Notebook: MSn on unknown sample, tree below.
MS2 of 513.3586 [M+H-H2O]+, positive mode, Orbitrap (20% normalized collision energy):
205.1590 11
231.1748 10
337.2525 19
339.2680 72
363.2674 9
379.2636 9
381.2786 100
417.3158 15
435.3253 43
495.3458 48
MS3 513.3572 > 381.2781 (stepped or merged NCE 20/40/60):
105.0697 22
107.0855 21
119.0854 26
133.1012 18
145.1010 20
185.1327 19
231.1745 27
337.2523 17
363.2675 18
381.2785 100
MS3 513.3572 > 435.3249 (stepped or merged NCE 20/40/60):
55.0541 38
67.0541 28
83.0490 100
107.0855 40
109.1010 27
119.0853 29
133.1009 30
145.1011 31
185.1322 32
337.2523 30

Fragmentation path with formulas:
C32H49O5+ -(C6H12O3)-> C26H37O2+
C32H49O5+ -(C2H6O3)-> C30H43O2+
Molecular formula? C32H50O6. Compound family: Lipids and lipid-like molecules > Prenol lipids. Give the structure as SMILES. CC(=O)OC(C1CC(C)C2=C3CC(O)C4C5(C)CCC(=O)C(C)(C)C5CCC4(C)C3(C)CC2O1)C(C)(C)O. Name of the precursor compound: Alisol F 24-acetate. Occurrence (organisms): Phellodendron amurense.
